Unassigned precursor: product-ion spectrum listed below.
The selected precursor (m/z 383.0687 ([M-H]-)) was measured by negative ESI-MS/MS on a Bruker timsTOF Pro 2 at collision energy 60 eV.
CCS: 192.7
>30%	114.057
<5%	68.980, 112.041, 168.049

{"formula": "C17H15F3N2O3S", "smiles": "O=C(O)C1CCCN1C(=O)Cc1csc(-c2cccc(C(F)(F)F)c2)n1"}
